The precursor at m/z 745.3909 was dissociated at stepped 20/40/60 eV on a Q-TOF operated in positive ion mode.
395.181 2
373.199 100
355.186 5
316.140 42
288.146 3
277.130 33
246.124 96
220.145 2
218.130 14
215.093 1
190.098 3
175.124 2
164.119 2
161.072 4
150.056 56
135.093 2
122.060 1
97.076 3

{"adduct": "[2M+H]+", "formula": "C18H24N6O3", "fragments": "373.199 C18H25N6O3+; 316.140 C15H18N5O3+; 277.130 C13H17N4O3+; 246.124 C13H16N3O2+; 218.130 C12H16N3O+; 161.072 C9H9N2O+; 150.056 C8H8NO2+", "smiles": "CCc1nnc(CNC(=O)C2CC(=O)N(C3CC3)C2c2cnn(C)c2C)o1"}
